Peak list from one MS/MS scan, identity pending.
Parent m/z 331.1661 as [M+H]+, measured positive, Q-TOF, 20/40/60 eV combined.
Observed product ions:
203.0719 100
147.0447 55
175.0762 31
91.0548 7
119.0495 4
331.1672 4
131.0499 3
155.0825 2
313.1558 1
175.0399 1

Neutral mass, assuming [M+H]+: 331.1661 - 1.0073 = 330.1588 Da.
Of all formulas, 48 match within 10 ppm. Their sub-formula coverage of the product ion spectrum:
C11H22N8O2S +0.5 ppm, 99%
C9H24FN6O4P +2.3 ppm, 67%
C18H22N2O4 +2.6 ppm, 100%
Parsimony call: C18H22N2O4 (+2.6 ppm, RDBE 9) beats C11H22N8O2S, which covers the fragments equally but needs more heteroatom kinds.
Interpretation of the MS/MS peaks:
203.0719 C12H11O3+, loss of C6H12N2O
175.0762 C11H11O2+, loss of C7H12N2O2
147.0447 C9H7O2+, loss of C9H16N2O2
131.0499 C9H7O+, loss of C9H16N2O3
119.0495 C8H7O+, loss of C10H16N2O3
91.0548 C7H7+, loss of C11H16N2O4; benzyl/tropylium
Structural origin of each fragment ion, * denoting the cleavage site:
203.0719 *C(=O)C1=Cc2cc(OCC)ccc2OC1
175.0762 *C1=Cc2cc(OCC)ccc2OC1
147.0447 *Oc1ccc2c(c1)C=C(*)CO2
131.0499 *C1=Cc2cc(*)ccc2OC1
Taken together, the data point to 6-ethoxy-N-(2-oxoazepan-3-yl)-2H-chromene-3-carboxamide (C18H22N2O4; C1(=O)NCCCCC1NC(=O)C1=Cc2cc(OCC)ccc2OC1).
